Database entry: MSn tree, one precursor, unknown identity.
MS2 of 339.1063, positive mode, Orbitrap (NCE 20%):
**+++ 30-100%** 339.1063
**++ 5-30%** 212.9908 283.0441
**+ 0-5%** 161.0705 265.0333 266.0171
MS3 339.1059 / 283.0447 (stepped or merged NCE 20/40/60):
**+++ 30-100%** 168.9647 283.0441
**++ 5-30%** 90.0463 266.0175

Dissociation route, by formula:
C16H24BrN2O+, minus C4H8 gives C12H16BrN2O+
What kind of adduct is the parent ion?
[M+H]+
Give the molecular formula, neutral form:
C16H23BrN2O
Write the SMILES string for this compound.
CCOc1ccc(Br)cc1CNC1CN2CCC1CC2
